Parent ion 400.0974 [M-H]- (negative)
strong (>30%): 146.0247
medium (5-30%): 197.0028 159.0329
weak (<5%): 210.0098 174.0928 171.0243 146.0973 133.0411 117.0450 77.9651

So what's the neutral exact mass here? 401.1045
Formulas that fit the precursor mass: C19H19N3O5S (+0.3 ppm), C19H16F5NO3 (-0.9 ppm), C18H11F4N7 (+8.7 ppm), C18H18F3NO6 (-9.8 ppm); 174 CHNOPSFCl formulas within 10 ppm
Assigned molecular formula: C19H19N3O5S
Structure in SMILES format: CC(C)C(C(=O)Nc1ccc(S(N)(=O)=O)cc1)N1C(=O)c2ccccc2C1=O
Instrument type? Bruker timsTOF Pro 2
Collision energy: 40 eV
CCS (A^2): 197.7
